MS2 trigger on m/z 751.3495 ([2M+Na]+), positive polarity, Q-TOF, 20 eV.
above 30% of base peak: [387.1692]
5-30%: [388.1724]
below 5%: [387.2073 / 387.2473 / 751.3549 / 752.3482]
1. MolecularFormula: C19H25FN2O4
2. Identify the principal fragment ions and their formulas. 387.1692 C19H25FN2NaO4+
